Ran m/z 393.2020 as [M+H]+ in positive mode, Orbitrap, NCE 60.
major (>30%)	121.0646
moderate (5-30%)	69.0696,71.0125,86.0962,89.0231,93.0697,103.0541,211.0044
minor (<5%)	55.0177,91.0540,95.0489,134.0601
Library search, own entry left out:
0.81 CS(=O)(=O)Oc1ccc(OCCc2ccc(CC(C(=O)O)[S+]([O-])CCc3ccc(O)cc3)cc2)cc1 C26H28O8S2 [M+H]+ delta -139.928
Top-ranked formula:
C20H28N2O6
Q: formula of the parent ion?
C20H29N2O6+
Loss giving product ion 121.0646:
C12H20N2O5
Which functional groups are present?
ester, amide, phenol, benzene ring, epoxide
Which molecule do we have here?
JPM-OEt
Which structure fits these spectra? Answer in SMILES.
CCOC(=O)C1OC1C(=O)NC(CC(C)C)C(=O)NCCc1ccc(O)cc1
